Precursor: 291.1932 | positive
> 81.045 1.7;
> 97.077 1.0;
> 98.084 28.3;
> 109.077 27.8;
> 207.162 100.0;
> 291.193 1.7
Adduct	[M+H]+
Candidate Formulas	C14H22N6O (+1.4 ppm), C12H27N4O2P (-4.3 ppm), C16H28F2S (-7.1 ppm), C16H31ClS (+8.4 ppm); 12 CHNOPSFCl formulas within 10 ppm
Formula	C14H22N6O
Precursor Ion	C14H23N6O+
Fragments	207.162 C11H19N4+; 109.077 C6H9N2+; 98.084 C5H10N2+
Rdbe	7
Name	4-[(1-ethyl-1H-pyrazol-5-yl)methyl]-1-methyl-2-(3-methyl-1,2,4-oxadiazol-5-yl)piperazine
Smiles	CCn1nccc1CN1CCN(C)C(c2nc(C)no2)C1
Instrument	Bruker timsTOF Pro 2
Collision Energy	20 eV
Ccs	165.8
